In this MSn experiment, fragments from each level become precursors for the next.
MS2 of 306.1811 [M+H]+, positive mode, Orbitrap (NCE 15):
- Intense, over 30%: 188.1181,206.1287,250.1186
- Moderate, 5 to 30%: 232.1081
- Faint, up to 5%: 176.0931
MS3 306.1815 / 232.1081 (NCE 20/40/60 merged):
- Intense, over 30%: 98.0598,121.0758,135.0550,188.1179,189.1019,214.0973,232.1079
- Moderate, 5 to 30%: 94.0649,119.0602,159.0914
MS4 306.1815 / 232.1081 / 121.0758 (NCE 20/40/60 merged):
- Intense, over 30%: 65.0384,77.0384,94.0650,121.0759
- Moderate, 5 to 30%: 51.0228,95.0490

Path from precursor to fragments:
C16H24N3O3+, minus C4H10O gives C12H14N3O2+, minus C5H5NO2 gives C7H9N2+
formula	C16H23N3O3
smiles	C1(C(=O)Nc2ccccc2N)CCN(C(=O)OC(C)(C)C)C1
name	tert-butyl 3-[(2-aminophenyl)carbamoyl]pyrrolidine-1-carboxylate
